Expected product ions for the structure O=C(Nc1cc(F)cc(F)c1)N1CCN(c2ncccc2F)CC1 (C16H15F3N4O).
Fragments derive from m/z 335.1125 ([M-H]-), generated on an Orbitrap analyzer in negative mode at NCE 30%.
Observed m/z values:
strong (>30%): 160.0874 [C9H10N3-] 180.0936 [C9H11FN3-]
medium (5-30%): 93.0453 [C5H5N2-] 111.0359 [C5H4FN2-]
weak (<5%): 128.0312 [C6H4F2N-] 154.0104 186.0666 [C10H8N3O-] 335.1122 [C16H14F3N4O-]
